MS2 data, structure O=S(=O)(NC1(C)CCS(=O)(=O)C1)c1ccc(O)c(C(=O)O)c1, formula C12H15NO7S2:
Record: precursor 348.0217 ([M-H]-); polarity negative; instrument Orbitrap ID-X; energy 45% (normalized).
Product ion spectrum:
93.0340|1.000,
77.9650|0.275,
78.9854|0.231,
63.9619|0.216,
77.9776|0.208,
79.9568|0.202,
108.0212|0.117,
119.0041|0.100,
210.9972|0.099,
155.9881|0.079,
304.0314|0.046,
107.0372|0.027,
172.0068|0.027,
224.0383|0.022
